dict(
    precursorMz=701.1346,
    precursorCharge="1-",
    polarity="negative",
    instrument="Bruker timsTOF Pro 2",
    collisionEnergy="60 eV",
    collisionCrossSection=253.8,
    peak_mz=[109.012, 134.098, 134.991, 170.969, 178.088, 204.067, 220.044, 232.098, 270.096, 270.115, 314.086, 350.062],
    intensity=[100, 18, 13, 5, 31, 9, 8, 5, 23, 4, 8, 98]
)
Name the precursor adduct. [2M-H]-
Determine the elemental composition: C17H18ClNO3S
Top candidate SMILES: CC(Cc1ccc(NC(=O)CCc2ccc(Cl)s2)cc1)C(=O)O
